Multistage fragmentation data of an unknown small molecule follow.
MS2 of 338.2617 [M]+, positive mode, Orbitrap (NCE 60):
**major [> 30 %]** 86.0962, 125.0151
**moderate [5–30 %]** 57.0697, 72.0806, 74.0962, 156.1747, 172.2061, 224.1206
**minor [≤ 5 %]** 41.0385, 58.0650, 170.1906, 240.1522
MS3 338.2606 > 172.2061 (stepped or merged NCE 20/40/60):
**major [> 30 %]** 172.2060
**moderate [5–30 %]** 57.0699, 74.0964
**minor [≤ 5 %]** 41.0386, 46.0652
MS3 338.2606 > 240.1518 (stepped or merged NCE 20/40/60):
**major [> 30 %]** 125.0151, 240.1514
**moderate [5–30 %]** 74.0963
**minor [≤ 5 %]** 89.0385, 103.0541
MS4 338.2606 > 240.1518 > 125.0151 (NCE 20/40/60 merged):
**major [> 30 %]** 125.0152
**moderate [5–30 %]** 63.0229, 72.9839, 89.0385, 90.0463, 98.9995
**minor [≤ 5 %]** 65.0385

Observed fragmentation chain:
C21H37ClN+ -(C10H11Cl)-> C11H26N+
C21H37ClN+ -(C7H14)-> C14H23ClN+ -(C7H17N)-> C7H6Cl+
Empirical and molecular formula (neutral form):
C21H37ClN+
Class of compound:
Phenylbutylamines
Name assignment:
Clofilium
Resolved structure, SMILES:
CCCCCCC[N+](CC)(CC)CCCCc1ccc(Cl)cc1
